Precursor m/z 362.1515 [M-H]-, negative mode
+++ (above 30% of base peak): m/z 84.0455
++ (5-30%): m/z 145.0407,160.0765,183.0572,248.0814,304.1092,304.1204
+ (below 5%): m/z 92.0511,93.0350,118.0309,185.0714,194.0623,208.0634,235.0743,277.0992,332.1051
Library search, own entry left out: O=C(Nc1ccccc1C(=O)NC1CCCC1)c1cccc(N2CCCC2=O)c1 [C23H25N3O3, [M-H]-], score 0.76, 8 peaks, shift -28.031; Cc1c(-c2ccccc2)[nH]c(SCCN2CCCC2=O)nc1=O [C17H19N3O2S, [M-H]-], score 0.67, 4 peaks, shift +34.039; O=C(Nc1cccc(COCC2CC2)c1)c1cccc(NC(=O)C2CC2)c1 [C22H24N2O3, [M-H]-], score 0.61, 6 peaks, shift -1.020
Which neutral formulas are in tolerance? C21H21N3O3 (+1.3 ppm), C18H28ClF2NS (-3.1 ppm), C16H19F2N7O (-8.6 ppm); 71 CHNOPSFCl formulas within 10 ppm
Assigned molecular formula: C21H21N3O3
What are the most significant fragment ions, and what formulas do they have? 304.1204 C19H16N2O2-; 304.1092 C18H14N3O2-; 248.0814 C15H10N3O-; 208.0634 C13H8N2O-; 183.0572 C11H7N2O-; 160.0765 C10H10NO-; 145.0407 C8H5N2O-; 84.0455 C4H6NO-
Top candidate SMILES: O=C(Nc1ccccc1C(=O)NC1CC1)c1cccc(N2CCCC2=O)c1
MS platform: Bruker timsTOF Pro 2
Which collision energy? 60 eV
CCS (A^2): 192.2
